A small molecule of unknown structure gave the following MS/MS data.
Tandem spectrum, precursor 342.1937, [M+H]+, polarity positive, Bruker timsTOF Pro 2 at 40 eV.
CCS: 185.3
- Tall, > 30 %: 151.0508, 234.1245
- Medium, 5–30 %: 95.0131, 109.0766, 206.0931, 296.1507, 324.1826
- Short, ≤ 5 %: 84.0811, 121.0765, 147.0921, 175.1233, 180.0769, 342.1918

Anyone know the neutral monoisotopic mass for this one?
341.1852
Which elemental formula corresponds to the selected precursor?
C18H24N5O2+
Composition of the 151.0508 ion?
C7H7N2O2+
Neutral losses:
H2O (water) to 324.1826
What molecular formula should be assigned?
C18H23N5O2
Which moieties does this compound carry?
amide; aniline nitrogen; pyridine; pyrrolidine
SMILES:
CCn1nc(C(=O)N2CCCC2CNc2cccc(C)n2)ccc1=O
